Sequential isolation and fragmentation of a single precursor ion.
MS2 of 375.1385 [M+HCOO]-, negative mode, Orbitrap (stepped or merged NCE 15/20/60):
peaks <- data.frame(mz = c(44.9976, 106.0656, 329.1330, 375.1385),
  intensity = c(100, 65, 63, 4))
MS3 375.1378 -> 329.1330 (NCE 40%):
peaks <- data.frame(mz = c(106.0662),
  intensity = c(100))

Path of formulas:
C19H23N2O4S- -(CH2O2)-> C18H21N2O2S-
Question: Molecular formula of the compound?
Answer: C18H22N2O2S
Question: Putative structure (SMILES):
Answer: Cc1ccccc1NC(=O)NCC1(c2cccs2)CCOCC1
